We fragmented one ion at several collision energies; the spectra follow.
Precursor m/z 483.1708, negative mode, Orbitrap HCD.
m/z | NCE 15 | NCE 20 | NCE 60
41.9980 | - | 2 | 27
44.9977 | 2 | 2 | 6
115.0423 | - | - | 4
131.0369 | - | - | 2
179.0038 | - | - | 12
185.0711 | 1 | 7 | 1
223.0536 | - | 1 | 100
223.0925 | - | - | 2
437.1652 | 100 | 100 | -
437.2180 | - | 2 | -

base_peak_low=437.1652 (C23H25N4O3S-); base_peak_high=223.0536 (C10H11N2O2S-)
ADDUCT: [M+HCOO]-
FRAGMENTS: 437.1652 C23H25N4O3S-, 223.0536 C10H11N2O2S-, 41.9980 CNO-
FORMULA: C23H26N4O3S
SMILES: CCn1c(C(=O)NCCc2c[nH]c3ccccc23)cc2cc(S(=O)(=O)N(C)C)ccc21
NAME: 5-(DIMETHYLSULFAMOYL)-1-ETHYL-N-[2-(1H-INDOL-3-YL)ETHYL]-1H-INDOLE-2-CARBOXAMIDE
